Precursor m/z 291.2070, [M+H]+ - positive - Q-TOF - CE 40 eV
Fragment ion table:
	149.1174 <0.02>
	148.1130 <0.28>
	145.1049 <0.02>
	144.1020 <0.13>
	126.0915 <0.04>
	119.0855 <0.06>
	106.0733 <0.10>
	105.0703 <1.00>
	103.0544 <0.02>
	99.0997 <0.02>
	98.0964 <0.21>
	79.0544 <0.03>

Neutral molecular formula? C17H26N2O2. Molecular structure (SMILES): CC1(C(=O)N(CCO)CCc2ccccc2)CCCNC1. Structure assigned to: N-(2-hydroxyethyl)-3-methyl-N-(2-phenylethyl)piperidine-3-carboxamide.
